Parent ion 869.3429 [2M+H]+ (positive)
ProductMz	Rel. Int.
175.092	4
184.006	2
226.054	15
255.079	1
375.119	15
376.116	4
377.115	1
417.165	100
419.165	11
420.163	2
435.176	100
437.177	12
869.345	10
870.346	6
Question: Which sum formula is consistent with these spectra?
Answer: C22H27FN2O4S
Question: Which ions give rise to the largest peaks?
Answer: 175.092 C12H12F+
Question: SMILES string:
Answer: CC(C)NS(=O)(=O)c1cccc(C(=O)N2CCC(O)(Cc3ccccc3F)CC2)c1
Question: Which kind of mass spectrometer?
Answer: Bruker timsTOF Pro 2
Question: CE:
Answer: stepped 20/40/60 eV
Question: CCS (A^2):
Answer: 278.4
